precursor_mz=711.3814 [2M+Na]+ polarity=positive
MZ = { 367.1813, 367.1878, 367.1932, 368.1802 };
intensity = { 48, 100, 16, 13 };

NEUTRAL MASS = 344.1961
FORMULA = C17H24N6O2
INSTRUMENT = Bruker timsTOF Pro 2
COLLISION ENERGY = 20 eV
CCS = 253.6
